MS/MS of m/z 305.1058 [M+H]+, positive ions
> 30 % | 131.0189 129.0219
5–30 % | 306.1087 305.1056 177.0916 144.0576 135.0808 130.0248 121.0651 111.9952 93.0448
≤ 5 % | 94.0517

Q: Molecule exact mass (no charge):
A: 304.0979
Q: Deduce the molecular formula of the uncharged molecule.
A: C16H17ClN2O2
Q: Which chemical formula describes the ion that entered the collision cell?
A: C16H18ClN2O2+
Q: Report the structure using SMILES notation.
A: COc1ccc(CCCC(=O)Nc2ncccc2Cl)cc1
Q: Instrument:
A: Bruker timsTOF Pro 2
Q: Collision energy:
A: stepped 20/40/60 eV
Q: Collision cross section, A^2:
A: 158.1
